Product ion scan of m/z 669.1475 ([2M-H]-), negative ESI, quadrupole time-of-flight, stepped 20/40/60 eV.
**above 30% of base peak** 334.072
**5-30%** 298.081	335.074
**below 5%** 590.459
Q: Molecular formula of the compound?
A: C14H14ClN5O3
Q: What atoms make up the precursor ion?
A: C28H27Cl2N10O6-
